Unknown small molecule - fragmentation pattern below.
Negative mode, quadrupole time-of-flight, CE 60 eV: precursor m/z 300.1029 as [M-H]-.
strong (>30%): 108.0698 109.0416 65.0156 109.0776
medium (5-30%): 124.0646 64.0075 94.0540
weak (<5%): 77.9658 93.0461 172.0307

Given [M-H]-, one obtains M = 300.1029 + 1.0073 = 301.1102 Da.
43 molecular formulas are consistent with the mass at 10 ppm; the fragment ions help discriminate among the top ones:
C11H17FN5O2P -0.7 ppm, 100%
C12H17ClFN5O -1.3 ppm, 100%
C12H19N3O4S +1.8 ppm, 100%
C10H24NO5PS -3.7 ppm, 100%
C10H21FNO6P +3.7 ppm, 100%
Both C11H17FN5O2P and C12H19N3O4S rationalize the MS/MS pattern to the same extent, and the correct formula is C12H19N3O4S (+1.8 ppm, RDBE 5).
Explaining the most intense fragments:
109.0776 C6H9N2-, loss of C6H9NO4S
108.0698 C6H8N2-, loss of C6H10NO4S
94.0540 C5H6N2-, loss of C7H12NO4S
65.0156 C3HN2-, loss of C9H17NO4S
64.0075 C3N2-, loss of C9H18NO4S
Compound: CC(C)c1ncc(S(=O)(=O)N(CCC(=O)O)C2CC2)[nH]1; Formula: C12H19N3O4S
